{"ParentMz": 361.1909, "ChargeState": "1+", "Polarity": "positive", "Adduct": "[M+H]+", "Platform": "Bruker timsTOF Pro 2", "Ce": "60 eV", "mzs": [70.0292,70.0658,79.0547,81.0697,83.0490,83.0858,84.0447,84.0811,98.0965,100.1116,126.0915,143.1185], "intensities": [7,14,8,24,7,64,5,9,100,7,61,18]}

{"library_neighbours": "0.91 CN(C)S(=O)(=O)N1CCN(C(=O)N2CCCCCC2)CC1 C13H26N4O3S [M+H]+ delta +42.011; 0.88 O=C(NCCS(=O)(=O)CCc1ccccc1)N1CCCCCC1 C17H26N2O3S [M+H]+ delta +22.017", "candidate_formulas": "C15H28N4O4S (+1.4 ppm), C21H29O3P (-5.0 ppm), C17H32ClF3S (-8.1 ppm); 56 CHNOPSFCl formulas within 10 ppm", "formula": "C15H28N4O4S", "name": "1-[4-(morpholine-4-sulfonyl)piperazine-1-carbonyl]azepane", "smiles": "O=C(N1CCCCCC1)N1CCN(S(=O)(=O)N2CCOCC2)CC1"}
